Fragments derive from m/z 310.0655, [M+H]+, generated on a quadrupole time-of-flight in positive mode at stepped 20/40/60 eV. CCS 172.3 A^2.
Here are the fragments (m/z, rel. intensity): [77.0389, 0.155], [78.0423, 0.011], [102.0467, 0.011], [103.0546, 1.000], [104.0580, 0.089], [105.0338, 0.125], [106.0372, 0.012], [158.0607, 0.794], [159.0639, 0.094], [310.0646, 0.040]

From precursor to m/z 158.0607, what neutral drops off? C6H4N2OS. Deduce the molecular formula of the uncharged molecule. C16H11N3O2S. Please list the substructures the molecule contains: benzene ring, thiophene, pyrimidine. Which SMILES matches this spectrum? c1(=O)c2sccc2ncn1Cc1ncc(-c2ccccc2)o1.
